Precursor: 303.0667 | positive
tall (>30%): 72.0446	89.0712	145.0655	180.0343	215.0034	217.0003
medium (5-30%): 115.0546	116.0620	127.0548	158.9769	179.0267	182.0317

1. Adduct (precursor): [M+H]+
2. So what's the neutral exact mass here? 302.0589
3. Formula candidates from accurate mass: C6H16Cl2N8S (-0.5 ppm), C10H19ClO6S (+1.1 ppm), C13H16Cl2N2O2 (+1.8 ppm), C6H10ClF3N8O (-7.9 ppm), C15H12FN2O2P (-8.7 ppm); 66 CHNOPSFCl formulas within 10 ppm
4. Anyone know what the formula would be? C13H16Cl2N2O2
5. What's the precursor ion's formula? C13H17Cl2N2O2+
6. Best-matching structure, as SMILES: Clc1c(Cl)ccc2c1OCCCC2NC(=O)N(C)C
7. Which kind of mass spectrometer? Bruker timsTOF Pro 2
8. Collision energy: stepped 20/40/60 eV
9. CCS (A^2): 164.5
